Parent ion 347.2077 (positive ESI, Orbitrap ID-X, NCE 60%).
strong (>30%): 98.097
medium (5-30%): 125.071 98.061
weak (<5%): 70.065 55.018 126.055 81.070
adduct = [M+H]+
formula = C18H26N4O3
fragments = 125.071 C6H9N2O+, 98.097 C6H12N+, 98.061 C5H8NO+
smiles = Cc1ncnc(OCC2CCN(C(=O)C3CCC(=O)NC3)CC2)c1C
